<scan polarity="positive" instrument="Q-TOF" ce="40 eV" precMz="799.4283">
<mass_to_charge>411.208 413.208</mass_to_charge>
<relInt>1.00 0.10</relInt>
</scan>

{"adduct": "[2M+Na]+", "formula": "C22H32N2O2S"}
